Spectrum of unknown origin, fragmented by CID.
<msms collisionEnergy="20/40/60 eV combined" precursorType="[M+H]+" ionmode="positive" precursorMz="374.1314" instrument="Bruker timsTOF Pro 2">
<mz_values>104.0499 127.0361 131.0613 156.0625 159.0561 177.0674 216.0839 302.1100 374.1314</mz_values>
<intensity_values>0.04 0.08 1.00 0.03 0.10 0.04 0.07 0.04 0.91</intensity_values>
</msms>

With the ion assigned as [M+H]+, the free molecule has mass 374.1314 - 1.0073 = 373.1241.
102 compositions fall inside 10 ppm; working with C19H17F2N3O3 (+0.9 ppm; RDBE 12).
Consistent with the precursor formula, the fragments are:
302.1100 C16H14F2N3O+, loss of C3H4O2
216.0839 C10H12F2NO2+, loss of C9H6N2O
127.0361 C7H5F2+, loss of C12H13N3O3
Product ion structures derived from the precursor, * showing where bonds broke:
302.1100 *N(Cc1cccc(F)c1F)C(=O)Cc1c[nH]c2ncccc12
216.0839 *N(CCC(=O)O)Cc1cccc(F)c1F
127.0361 *Cc1cccc(F)c1F
The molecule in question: 3-{N-[(2,3-difluorophenyl)methyl]-2-{1H-pyrrolo[2,3-b]pyridin-3-yl}acetamido}propanoic acid (C19H17F2N3O3), SMILES O=C(O)CCN(Cc1cccc(F)c1F)C(=O)Cc1c[nH]c2ncccc12.
